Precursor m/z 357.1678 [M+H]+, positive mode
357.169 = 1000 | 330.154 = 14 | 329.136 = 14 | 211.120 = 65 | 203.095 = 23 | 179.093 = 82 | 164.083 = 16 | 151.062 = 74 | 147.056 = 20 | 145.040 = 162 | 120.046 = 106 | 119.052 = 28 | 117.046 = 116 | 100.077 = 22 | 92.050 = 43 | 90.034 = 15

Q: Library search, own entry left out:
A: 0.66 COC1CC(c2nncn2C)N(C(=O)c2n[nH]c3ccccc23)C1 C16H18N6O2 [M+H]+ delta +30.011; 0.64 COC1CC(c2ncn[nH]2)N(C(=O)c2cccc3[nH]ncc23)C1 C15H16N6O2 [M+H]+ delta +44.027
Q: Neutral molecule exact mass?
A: 356.1597
Q: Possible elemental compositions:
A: C19H23F3O3 (+1.7 ppm), C17H20N6O3 (+2.3 ppm), C9H25ClN10OS (-4.7 ppm); 66 CHNOPSFCl formulas within 10 ppm
Q: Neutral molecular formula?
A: C17H20N6O3
Q: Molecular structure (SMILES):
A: CCn1c(C2CC(OC)CN2C(=O)c2ccc3cncn3c2)n[nH]c1=O
Q: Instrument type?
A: Bruker timsTOF Pro 2
Q: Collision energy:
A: 20/40/60 eV combined
Q: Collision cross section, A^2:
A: 180.8
